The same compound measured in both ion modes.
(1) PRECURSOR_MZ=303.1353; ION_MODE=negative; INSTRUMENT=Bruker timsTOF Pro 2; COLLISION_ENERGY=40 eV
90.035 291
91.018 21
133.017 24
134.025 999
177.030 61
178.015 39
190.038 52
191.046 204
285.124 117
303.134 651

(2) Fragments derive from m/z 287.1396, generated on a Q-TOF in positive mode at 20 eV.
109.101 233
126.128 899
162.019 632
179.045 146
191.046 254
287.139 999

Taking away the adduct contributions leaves 304.1426 from 303.1353 as [M-H]-; 304.1429 from 287.1396 as [M+H-H2O]+.
formula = C16H20N2O4
fragments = from the [M+H-H2O]+ precursor, 191.046 C9H7N2O3+; 179.045 C8H7N2O3+; 162.019 C8H4NO3+; 126.128 C8H16N+; 109.101 C8H13+
smiles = O=C(NCC1(O)CCC(C)CC1)c1cccc2oc(=O)[nH]c12
